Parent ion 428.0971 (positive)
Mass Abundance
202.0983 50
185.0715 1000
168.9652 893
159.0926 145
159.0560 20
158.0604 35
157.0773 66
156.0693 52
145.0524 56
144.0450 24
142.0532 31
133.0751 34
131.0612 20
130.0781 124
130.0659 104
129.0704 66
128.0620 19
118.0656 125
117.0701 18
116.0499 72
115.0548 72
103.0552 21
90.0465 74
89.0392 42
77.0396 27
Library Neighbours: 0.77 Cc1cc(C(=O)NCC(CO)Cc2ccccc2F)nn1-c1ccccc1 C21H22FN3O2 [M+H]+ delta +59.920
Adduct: [M+H]+
Neutral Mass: 427.0895
Formula: C21H22BrN3O2
Fragments: 185.0715 C11H9N2O+, 168.9652 C7H6Br+, 159.0926 C10H11N2+
Groups: amide, alcohol, benzene ring, pyrazole, aryl bromide
Smiles: Cc1c(C(=O)NC(c2ccc(Br)cc2)C(C)CO)cnn1-c1ccccc1
Instrument: Bruker timsTOF Pro 2
Collision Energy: 60 eV
Ccs: 201.2
